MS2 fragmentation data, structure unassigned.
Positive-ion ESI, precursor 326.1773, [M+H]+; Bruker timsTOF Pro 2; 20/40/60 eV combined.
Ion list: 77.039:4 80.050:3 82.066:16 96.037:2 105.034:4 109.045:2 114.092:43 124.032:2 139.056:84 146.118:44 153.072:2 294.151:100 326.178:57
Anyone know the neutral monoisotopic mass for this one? 325.1689
Parent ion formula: C17H25FNO4+
Chemical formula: C17H24FNO4
What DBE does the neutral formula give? 6
Structural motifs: amide; methoxy; benzene ring; pyrrolidine; aryl fluoride
Which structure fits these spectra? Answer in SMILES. COCC1CC(OC)CN1C(=O)CCc1ccc(OC)c(F)c1
Proper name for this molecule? 3-(3-fluoro-4-methoxyphenyl)-1-[(2S,4S)-4-methoxy-2-(methoxymethyl)pyrrolidin-1-yl]propan-1-one
